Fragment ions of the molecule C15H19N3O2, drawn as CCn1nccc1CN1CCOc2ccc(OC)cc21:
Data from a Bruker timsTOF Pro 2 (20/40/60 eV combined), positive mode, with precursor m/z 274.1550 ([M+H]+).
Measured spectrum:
(274.156) 100 [C15H20N3O2+]; (178.087) 90 [C10H12NO2+]; (150.056) 65 [C8H8NO2+]; (165.079) 56 [C9H11NO2+]; (81.045) 44 [C4H5N2+]; (109.076) 38 [C6H9N2+]; (135.032) 36 [C7H5NO2+]; (82.052) 32 [C4H6N2+]
CCS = 164.5
